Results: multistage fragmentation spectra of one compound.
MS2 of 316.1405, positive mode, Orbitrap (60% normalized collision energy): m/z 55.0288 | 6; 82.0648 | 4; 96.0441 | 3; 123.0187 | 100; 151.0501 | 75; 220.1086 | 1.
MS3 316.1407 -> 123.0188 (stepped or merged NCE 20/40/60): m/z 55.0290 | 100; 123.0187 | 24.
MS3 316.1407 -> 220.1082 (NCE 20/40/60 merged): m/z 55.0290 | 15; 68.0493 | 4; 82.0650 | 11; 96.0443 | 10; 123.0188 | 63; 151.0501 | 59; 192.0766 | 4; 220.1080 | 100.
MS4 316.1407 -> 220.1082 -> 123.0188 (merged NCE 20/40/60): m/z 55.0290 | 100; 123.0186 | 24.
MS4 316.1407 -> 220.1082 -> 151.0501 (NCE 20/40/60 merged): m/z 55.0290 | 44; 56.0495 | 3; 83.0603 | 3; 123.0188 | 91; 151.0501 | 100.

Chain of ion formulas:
C15H18N5O3+ -(C10H15N3O)-> C5H3N2O2+
C15H18N5O3+ -(C4H4N2O)-> C11H14N3O2+ -(C6H11N)-> C5H3N2O2+
C15H18N5O3+ -(C4H4N2O)-> C11H14N3O2+ -(C4H7N)-> C7H7N2O2+
Question: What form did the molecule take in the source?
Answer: [M+H]+
Question: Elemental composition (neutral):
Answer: C15H17N5O3
Question: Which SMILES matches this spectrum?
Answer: O=C(c1cnn2c1OCCC2)N1CCC(Oc2cccnn2)C1
